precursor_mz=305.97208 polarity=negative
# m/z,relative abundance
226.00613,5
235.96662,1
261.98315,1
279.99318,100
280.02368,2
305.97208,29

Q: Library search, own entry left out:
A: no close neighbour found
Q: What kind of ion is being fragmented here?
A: [M-H]-
Q: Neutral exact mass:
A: 306.9803
Q: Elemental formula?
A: C14H7Cl2NO3
Q: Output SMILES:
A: O=C(O)c1ccc(-c2nc3cc(Cl)cc(Cl)c3o2)cc1
Q: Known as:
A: 4-(5,7-dichloro-1,3-benzoxazol-2-yl)benzoic acid
Q: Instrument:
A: Orbitrap ID-X
Q: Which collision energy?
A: merged NCE 20/30/60
